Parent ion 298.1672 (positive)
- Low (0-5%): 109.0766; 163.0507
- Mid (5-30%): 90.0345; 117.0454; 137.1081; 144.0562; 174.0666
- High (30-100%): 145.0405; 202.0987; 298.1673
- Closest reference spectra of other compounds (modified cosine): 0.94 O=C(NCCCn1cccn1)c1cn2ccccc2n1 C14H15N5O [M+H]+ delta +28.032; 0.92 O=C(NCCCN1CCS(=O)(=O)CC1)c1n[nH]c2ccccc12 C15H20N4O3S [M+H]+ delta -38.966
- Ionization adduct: [M+H]+
- Neutral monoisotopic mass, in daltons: 297.1590
- Predicted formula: C16H19N5O
- Precursor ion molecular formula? C16H20N5O+
- Functional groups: amide; pyridine; imidazole; pyrazole
- Any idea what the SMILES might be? Cc1cc(C)n(CCCNC(=O)c2cn3ccccc3n2)n1
- Instrument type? Bruker timsTOF Pro 2
- Energy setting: stepped 20/40/60 eV
